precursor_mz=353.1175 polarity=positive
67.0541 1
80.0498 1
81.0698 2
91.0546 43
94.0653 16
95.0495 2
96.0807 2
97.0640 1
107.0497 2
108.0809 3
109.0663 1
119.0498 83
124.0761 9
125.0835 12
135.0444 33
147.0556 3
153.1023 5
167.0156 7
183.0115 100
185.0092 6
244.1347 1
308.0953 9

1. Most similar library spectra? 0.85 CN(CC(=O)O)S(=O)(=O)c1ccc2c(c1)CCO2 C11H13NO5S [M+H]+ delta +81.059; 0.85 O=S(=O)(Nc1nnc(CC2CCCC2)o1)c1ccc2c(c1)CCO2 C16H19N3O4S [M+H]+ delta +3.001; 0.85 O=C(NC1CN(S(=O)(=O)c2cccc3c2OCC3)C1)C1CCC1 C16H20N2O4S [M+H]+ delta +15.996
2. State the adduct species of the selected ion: [M+H]+
3. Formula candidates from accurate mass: C11H19Cl2FN8 (+2.4 ppm), C16H20N2O5S (+2.6 ppm), C12H20N2O10 (-4.5 ppm), C15H21N4O2PS (-5.9 ppm); 101 CHNOPSFCl formulas within 10 ppm
4. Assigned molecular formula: C16H20N2O5S
5. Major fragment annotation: 308.0953 C15H18NO4S+; 183.0115 C8H7O3S+; 135.0444 C8H7O2+; 125.0835 C7H11NO+; 124.0761 C7H10NO+; 119.0498 C8H7O+; 94.0653 C6H8N+; 91.0546 C7H7+
6. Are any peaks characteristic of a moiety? 91.0546 = benzyl/tropylium
7. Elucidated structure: NC(=O)C12CCOCC1CN(S(=O)(=O)c1cccc3c1OCC3)C2
8. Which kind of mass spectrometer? Bruker timsTOF Pro 2
9. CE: 40 eV
10. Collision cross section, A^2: 173.1
